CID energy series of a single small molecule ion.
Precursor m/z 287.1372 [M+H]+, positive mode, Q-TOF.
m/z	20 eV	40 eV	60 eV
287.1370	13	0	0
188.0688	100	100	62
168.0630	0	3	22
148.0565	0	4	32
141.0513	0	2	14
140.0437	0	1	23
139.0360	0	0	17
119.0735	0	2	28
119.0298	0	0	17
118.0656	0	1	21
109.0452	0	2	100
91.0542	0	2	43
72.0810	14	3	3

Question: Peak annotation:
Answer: 188.0688 C9H9F3N+; 141.0513 C8H7F2+; 140.0437 C8H6F2+; 119.0735 C8H9N+; 118.0656 C8H8N+; 91.0542 C7H7+; 72.0810 C4H10N+
Question: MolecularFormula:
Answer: C14H17F3N2O
Question: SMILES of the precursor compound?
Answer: CN(C(=O)CNc1cccc(CC(F)(F)F)c1)C1CC1
